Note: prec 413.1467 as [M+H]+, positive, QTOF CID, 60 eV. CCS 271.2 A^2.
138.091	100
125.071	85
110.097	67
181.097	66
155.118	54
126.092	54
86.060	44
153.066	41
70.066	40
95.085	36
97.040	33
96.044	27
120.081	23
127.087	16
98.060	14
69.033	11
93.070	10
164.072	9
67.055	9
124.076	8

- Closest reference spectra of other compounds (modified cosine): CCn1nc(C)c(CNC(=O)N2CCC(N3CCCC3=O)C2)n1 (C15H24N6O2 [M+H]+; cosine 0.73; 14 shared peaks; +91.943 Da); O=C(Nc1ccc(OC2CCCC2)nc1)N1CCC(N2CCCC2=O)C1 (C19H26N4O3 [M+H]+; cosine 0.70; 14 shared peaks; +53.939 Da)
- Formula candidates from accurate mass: C15H23F3N4O4S (+0.5 ppm), C17H29FO6S2 (+1.1 ppm), C18H22F2N4O3S (+3.3 ppm), C19H25ClF4O3 (-8.3 ppm); 186 CHNOPSFCl formulas within 10 ppm
- Chemical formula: C15H23F3N4O4S
- Assigned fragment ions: 138.091 C8H12NO+, 125.071 C6H9N2O+, 110.097 C7H12N+
- Identify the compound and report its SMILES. O=C(NC1CCN(S(=O)(=O)C(F)(F)F)CC1)N1CCC(N2CCCC2=O)C1
